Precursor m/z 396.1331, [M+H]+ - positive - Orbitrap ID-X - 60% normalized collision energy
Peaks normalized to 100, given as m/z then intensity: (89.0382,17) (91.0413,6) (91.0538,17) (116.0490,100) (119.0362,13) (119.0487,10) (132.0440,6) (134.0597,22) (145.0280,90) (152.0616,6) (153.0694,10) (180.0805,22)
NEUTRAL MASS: 395.1270
FORMULA: C24H17N3O3
DIAGNOSTIC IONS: 91.0538 = benzyl/tropylium
NAME: N'-[(E)-{4-[(2-cyanobenzyl)oxy]phenyl}methylidene]-1-benzofuran-2-carbohydrazide
SMILES: N#Cc1ccccc1COc1ccc(C=NNC(=O)c2cc3ccccc3o2)cc1
